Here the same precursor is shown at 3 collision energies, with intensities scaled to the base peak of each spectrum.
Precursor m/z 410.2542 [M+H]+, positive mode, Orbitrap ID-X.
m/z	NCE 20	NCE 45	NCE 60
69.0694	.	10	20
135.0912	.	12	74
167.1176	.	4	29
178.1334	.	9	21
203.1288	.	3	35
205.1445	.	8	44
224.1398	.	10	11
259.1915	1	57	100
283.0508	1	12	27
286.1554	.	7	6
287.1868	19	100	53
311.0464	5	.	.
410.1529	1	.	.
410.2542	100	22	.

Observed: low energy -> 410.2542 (C23H32N5O2+) base peak; high energy -> 259.1915 (C15H23N4+) base peak.
{"fragments": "287.1868 C16H23N4O+, 259.1915 C15H23N4+, 205.1445 C11H17N4+, 203.1288 C11H15N4+, 178.1334 C10H16N3+, 69.0694 C5H9+", "formula": "C23H31N5O2", "smiles": "COc1ccccc1NC(=O)C1CCN(c2cnc(N3CCCCCC3)nc2)CC1", "name": "1-[2-(AZEPAN-1-YL)PYRIMIDIN-5-YL]-N-(2-METHOXYPHENYL)PIPERIDINE-4-CARBOXAMIDE"}
